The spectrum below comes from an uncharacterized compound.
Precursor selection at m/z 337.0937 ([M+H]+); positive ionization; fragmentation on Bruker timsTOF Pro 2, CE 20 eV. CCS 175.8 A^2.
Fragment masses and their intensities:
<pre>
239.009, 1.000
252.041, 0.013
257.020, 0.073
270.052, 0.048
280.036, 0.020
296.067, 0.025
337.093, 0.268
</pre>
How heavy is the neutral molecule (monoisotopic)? 336.0856
Precursor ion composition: C15H15F2N4OS+
Assign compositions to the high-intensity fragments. 270.052 C11H10F2N3OS+; 257.020 C13H6FN2OS+; 239.009 C10H5F2N2OS+
Composition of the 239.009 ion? C10H5F2N2OS+
Precursor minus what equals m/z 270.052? C4H5N
Formula: C15H14F2N4OS
Rings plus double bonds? 10
Annotated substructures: amide, aniline nitrogen, nitrile, benzene ring, thiazole, aryl fluoride
Structure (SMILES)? CC(CC#N)N(C)C(=O)c1csc(Nc2cc(F)cc(F)c2)n1
